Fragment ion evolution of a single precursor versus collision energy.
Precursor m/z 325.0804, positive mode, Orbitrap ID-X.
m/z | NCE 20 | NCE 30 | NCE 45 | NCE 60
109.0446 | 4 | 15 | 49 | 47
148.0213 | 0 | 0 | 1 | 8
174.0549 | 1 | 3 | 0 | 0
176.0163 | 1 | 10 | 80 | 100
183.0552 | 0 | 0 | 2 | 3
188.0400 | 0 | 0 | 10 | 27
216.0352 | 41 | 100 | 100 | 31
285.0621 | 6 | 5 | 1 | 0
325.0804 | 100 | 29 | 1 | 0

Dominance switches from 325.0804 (C18H14FN2OS+) to 176.0163 (C9H6NOS+) across the collision energy range.
The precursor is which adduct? [M+H]+. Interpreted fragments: 216.0352 C11H8N2OS+, 188.0400 C10H8N2S+, 176.0163 C9H6NOS+, 109.0446 C7H6F+. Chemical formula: C18H13FN2OS. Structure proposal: N#CCSc1nccc2c(OCc3ccc(F)cc3)cccc12.
